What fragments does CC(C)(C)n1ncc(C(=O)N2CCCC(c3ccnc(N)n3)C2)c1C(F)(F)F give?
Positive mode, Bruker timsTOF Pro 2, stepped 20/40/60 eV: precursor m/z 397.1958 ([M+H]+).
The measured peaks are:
136.0877 10
150.1035 11
162.1035 37
163.0123 32 C5H2F3N2O+
179.1299 12
341.1347 100 C14H16F3N6O+
397.1971 46 C18H24F3N6O+
